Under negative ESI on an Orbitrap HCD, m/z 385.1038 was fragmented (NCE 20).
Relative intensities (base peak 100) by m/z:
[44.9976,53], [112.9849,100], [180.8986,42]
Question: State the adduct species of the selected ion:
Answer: [M+HCOO]-
Question: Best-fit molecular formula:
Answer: C19H17FN2OS
